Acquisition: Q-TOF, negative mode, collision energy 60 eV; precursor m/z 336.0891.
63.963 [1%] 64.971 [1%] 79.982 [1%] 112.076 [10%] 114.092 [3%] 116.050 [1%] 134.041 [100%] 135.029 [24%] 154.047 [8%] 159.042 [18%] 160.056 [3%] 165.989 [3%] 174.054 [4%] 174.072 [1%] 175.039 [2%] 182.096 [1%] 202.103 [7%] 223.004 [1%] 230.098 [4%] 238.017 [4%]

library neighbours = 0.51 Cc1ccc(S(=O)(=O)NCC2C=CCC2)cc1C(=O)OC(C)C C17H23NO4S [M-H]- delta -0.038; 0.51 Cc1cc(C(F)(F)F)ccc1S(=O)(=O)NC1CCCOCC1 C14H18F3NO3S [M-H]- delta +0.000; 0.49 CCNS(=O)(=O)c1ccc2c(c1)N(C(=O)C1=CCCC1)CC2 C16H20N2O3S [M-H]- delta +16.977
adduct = [M-H]-
neutral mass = 337.0959
candidate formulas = C14H18F3NO3S (+1.3 ppm), C10H21ClFNO8 (+7.1 ppm), C10H20ClF3N3O2P (+8.9 ppm); 77 CHNOPSFCl formulas within 10 ppm
formula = C14H18F3NO3S
fragments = 238.017 C8H7F3NO2S-; 159.042 C8H6F3-; 112.076 C6H10NO-
smiles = Cc1cc(S(=O)(=O)NC2CCC(CO)C2)ccc1C(F)(F)F
name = N-[(1S,3R)-3-(hydroxymethyl)cyclopentyl]-3-methyl-4-(trifluoromethyl)benzene-1-sulfonamide
